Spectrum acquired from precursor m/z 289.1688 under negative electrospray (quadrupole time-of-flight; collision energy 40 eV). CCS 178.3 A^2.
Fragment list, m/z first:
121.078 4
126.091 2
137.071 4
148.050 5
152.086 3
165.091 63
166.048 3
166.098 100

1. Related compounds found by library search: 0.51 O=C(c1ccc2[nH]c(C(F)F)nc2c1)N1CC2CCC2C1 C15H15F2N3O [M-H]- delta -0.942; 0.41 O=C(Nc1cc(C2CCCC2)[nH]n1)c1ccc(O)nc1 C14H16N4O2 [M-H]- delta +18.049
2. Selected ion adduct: [M-H]-
3. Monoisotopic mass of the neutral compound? 290.1743
4. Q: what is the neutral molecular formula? C15H22N4O2
5. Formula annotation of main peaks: 166.098 C8H12N3O-, 137.071 C7H9N2O-, 121.078 C7H9N2-
6. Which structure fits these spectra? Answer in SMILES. CCc1onc(C)c1CNc1nnc(CC2CCCC2)o1
